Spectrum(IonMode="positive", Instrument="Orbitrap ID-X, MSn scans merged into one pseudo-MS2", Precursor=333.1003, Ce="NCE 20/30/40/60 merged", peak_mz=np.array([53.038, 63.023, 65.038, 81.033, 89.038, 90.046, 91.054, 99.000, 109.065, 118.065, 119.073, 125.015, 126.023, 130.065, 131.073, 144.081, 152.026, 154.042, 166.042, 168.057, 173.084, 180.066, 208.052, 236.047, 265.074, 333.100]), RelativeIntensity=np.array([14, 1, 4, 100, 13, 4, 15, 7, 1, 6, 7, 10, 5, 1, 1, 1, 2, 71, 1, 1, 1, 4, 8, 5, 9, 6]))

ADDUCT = [M+H]+
NEUTRAL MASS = 332.0928
PRECURSOR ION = C17H18ClN2O3+
FORMULA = C17H17ClN2O3
SMILES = Cc1ccc(N2CC(C(=O)NCc3ccco3)CC2=O)cc1Cl
